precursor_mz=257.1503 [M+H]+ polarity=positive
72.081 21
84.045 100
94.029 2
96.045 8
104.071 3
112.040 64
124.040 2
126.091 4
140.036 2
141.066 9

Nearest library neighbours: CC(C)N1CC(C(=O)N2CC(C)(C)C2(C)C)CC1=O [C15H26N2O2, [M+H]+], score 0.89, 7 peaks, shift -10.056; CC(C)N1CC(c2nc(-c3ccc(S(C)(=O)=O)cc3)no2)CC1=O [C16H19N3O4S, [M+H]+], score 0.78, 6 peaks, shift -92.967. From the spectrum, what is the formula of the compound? C12H20N2O4. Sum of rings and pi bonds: 4. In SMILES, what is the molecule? CCOC(=O)CNC(=O)C1CC(=O)N(C(C)C)C1. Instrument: Bruker timsTOF Pro 2. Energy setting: 40 eV. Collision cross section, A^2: 160.0.
